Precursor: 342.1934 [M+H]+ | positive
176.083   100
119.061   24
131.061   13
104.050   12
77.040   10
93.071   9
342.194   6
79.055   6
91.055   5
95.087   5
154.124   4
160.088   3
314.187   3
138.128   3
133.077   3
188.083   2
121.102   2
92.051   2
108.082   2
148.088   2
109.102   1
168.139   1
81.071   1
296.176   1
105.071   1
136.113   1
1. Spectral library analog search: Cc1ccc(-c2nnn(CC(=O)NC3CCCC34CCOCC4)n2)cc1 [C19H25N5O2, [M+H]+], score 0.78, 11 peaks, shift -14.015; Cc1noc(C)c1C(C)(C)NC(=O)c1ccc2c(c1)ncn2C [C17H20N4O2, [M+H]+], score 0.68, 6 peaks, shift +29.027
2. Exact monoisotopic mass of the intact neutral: 341.1852
3. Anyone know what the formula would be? C18H23N5O2
4. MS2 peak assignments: 93.071 C7H9+; 79.055 C6H7+; 77.040 C6H5+
5. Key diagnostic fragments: 77.040 = phenyl
6. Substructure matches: amide; benzene ring
7. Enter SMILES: O=C(Cn1nnnc1-c1ccccc1)NCC1CCOC2(CCC2)C1
8. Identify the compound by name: N-({5-oxaspiro[3.5]nonan-8-yl}methyl)-2-(5-phenyl-1H-1,2,3,4-tetrazol-1-yl)acetamide
9. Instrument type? Bruker timsTOF Pro 2
10. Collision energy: stepped 20/40/60 eV
11. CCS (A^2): 187.6
